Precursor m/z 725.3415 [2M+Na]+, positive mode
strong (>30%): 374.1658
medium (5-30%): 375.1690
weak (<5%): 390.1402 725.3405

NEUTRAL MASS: 351.1758
FORMULA: C18H23F2N3O2
RDBE: 8
INSTRUMENT: Bruker timsTOF Pro 2
COLLISION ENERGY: stepped 20/40/60 eV
CCS: 248.9
